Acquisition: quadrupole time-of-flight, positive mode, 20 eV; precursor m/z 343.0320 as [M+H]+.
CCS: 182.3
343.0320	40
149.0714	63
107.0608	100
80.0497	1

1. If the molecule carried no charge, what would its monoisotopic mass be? 342.0241
2. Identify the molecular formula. C14H12ClFN2O3S
3. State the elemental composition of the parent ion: C14H13ClFN2O3S+
4. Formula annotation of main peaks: 149.0714 C8H9N2O+, 107.0608 C6H7N2+
5. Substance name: N-[4-(3-chloro-4-fluorobenzenesulfonamido)phenyl]acetamide
6. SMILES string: CC(=O)Nc1ccc(NS(=O)(=O)c2ccc(F)c(Cl)c2)cc1
